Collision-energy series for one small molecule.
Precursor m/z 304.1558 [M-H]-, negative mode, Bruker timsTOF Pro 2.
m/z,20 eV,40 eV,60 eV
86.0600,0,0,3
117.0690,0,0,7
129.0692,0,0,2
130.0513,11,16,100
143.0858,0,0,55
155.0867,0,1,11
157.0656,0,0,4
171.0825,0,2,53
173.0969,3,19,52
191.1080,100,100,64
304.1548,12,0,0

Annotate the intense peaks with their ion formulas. 173.0969 C12H13O-; 171.0825 C12H11O-; 155.0867 C12H11-; 143.0858 C11H11-; 130.0513 C5H8NO3-. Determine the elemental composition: C17H23NO4. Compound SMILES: N1(C(=O)CCCCc2ccc(C)cc2)CCOCC1C(=O)O. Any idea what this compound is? 4-[5-(4-methylphenyl)pentanoyl]morpholine-3-carboxylic acid.
